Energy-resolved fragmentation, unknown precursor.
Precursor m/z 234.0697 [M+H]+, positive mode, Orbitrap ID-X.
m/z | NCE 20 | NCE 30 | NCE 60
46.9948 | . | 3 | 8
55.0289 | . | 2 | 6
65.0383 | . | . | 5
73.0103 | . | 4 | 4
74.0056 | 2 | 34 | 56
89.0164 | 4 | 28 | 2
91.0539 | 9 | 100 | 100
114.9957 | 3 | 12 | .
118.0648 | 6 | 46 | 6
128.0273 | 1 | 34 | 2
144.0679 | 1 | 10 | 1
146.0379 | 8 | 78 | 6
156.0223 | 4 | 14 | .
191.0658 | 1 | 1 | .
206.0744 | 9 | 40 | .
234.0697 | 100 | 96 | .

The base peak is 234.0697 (C11H12N3OS+) when the collision energy is low and 91.0539 (C7H7+) when it is high.
Product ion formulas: 206.0744 C10H12N3S+, 156.0223 C5H6N3OS+, 128.0273 C4H6N3S+, 91.0539 C7H7+. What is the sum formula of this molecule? C11H11N3OS. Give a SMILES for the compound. CSc1nc(=O)c(Cc2ccccc2)n[nH]1. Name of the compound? 6-Benzyl-3-(methylsulfanyl)-1,2,4-triazin-5(2H)-one.
